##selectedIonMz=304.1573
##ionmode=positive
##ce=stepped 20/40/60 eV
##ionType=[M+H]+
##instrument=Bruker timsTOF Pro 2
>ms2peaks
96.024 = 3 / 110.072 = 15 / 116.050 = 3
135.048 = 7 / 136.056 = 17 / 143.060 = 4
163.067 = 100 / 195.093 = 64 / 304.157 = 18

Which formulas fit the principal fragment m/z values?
195.093 C10H12FN2O+, 163.067 C9H8FN2+, 136.056 C8H7FN+
Neutral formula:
C15H18FN5O
Candidate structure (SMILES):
COC1CC(c2nnc3n2CCC3)N(c2ncccc2F)C1
